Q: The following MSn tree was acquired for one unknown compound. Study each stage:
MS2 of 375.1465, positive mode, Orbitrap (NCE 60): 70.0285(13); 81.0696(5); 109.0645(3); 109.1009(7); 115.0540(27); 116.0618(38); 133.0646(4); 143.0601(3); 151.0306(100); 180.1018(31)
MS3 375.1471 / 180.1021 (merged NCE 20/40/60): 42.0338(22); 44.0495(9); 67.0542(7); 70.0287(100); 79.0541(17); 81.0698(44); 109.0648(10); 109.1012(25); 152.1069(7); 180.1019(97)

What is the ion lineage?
C20H24ClN2O3+, minus C10H10ClNO gives C10H14NO2+
Name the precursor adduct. [M+H]+
Determine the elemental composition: C20H23ClN2O3
Candidate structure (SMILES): CC(C(=O)NC1CCc2cc(Cl)ccc21)N1C(=O)C2CCCCC2C1=O
